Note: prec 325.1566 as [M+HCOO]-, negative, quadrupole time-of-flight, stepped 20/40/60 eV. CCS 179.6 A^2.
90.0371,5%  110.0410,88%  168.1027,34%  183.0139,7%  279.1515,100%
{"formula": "C15H21FN2O2", "neutral_losses": "CH2O2 (formic acid from the adduct) to 279.1515", "rdbe": "6", "smiles": "CC(C)(CO)NC(=O)C1CCN(c2ccccc2F)C1", "name": "1-(2-fluorophenyl)-N-(1-hydroxy-2-methylpropan-2-yl)pyrrolidine-3-carboxamide"}
